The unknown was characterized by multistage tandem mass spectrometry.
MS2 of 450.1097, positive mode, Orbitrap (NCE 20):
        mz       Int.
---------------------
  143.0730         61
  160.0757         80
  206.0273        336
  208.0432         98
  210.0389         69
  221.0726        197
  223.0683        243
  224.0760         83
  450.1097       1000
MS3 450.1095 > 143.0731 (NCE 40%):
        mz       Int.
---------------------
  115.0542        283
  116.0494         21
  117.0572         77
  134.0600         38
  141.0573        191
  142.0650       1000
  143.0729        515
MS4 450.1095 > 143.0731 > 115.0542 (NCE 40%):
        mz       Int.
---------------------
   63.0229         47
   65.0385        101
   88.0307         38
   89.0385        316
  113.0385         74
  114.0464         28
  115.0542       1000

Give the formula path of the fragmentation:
C21H19F3N3O3S+ -(C11H10F3N2O3S)-> C10H9N+ -(CH2N)-> C9H7+
By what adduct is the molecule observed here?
[M+H]+
What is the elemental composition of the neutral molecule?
C21H18F3N3O3S
2D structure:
Cc1ccc2ncccc2c1S(=O)(=O)N1CCNC(=O)C1c1ccc(C(F)(F)F)cc1
